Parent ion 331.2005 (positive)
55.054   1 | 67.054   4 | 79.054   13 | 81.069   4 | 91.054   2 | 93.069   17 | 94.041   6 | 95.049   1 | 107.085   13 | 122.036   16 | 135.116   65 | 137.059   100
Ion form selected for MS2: [M+H]+. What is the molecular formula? C19H26N2O3. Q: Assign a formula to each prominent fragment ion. 137.059 C8H9O2+; 135.116 C10H15+; 122.036 C7H6O2+; 107.085 C8H11+; 93.069 C7H9+. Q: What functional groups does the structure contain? phenol; methoxy; urea; benzene ring. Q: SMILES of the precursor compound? COc1ccc(CNC(=O)NC23CC4CC(CC(C4)C2)C3)cc1O. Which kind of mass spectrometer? Orbitrap ID-X. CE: NCE 60%.
